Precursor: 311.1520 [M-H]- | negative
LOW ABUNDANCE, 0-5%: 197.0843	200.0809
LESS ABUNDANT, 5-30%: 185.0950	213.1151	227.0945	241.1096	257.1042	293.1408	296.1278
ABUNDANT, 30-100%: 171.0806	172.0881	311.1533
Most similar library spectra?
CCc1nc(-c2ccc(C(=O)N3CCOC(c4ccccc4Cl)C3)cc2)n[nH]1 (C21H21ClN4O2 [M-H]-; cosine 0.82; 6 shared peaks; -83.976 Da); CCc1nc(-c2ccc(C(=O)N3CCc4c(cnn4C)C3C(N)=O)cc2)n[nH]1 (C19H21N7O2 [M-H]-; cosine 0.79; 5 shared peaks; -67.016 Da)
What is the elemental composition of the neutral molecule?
C17H20N4O2
What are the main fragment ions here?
296.1278 C16H16N4O2-, 293.1408 C17H17N4O-, 257.1042 C13H13N4O2-, 241.1096 C13H13N4O-, 227.0945 C12H11N4O-, 213.1151 C12H13N4-, 172.0881 C10H10N3-, 171.0806 C12H11O-
Neutral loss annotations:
CH3 (a methyl radical) to 296.1278; H2O (water) to 293.1408
Structure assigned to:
5-[4-(5-ethyl-1H-1,2,4-triazol-3-yl)benzoyl]-5-azaspiro[2.4]heptan-7-ol
Structural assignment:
CCc1nc(-c2ccc(C(=O)N3CC(O)C4(CC4)C3)cc2)n[nH]1
MS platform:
Bruker timsTOF Pro 2
Collision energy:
40 eV
Collision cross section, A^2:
187.7
